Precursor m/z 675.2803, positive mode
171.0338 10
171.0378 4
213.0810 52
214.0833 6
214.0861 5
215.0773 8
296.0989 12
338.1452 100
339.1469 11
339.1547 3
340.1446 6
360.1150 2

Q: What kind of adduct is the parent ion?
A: [2M+H]+
Q: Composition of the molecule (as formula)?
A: C15H20FN5OS
Q: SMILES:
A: Cc1ccc(NC(=O)C(C)Sc2nnc(N)n2C(C)C)cc1F
Q: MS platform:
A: Bruker timsTOF Pro 2
Q: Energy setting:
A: 40 eV
Q: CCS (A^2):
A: 245.6
